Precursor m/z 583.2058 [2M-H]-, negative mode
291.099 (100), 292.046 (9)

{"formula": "C14H16N2O5", "instrument": "Bruker timsTOF Pro 2", "collision_energy": "20 eV", "ccs": "223.2"}
